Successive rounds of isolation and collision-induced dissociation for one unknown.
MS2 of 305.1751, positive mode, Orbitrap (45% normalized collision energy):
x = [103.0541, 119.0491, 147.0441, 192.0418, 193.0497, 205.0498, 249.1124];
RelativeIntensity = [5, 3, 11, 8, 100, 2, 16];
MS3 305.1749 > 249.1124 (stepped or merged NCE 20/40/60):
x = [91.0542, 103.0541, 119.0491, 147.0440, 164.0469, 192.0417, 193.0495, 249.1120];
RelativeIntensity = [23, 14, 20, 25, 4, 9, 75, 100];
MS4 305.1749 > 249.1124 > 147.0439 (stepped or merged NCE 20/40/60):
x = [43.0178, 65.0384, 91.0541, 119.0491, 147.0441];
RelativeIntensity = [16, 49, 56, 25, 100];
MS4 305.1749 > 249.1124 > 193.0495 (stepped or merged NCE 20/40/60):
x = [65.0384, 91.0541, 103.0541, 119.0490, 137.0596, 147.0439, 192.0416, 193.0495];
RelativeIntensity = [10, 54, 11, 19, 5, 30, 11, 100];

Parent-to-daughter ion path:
C18H25O4+ -(C4H8)-> C14H17O4+ -(C5H10O2)-> C9H7O2+
C18H25O4+ -(C4H8)-> C14H17O4+ -(C4H8)-> C10H9O4+
1. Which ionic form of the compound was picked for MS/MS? [M+H]+
2. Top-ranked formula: C18H24O4
3. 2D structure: CCCCOc1ccc2c(C)cc(=O)oc2c1OCCCC
